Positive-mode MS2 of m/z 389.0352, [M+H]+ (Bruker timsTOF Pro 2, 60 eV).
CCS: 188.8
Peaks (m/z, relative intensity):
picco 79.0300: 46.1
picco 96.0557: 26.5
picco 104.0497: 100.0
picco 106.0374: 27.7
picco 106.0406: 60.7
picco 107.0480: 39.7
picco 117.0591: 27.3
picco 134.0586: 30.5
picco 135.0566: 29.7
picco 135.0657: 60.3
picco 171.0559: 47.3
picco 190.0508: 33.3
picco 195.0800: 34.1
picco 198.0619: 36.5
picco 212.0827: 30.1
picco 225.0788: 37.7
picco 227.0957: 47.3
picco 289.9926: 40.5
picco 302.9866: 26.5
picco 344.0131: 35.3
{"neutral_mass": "388.0283", "formula": "C15H13BrN6O2", "smiles": "NC(=O)Cn1cc(Nc2cc(Oc3ccccc3Br)ncn2)cn1", "name": "2-(4-{[6-(2-bromophenoxy)pyrimidin-4-yl]amino}-1H-pyrazol-1-yl)acetamide"}
